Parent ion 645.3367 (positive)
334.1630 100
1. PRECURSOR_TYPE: [2M+Na]+
2. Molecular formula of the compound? C16H25NO5
3. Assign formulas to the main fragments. 334.1630 C16H25NNaO5+
4. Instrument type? Bruker timsTOF Pro 2
5. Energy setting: 40 eV
6. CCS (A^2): 265.7
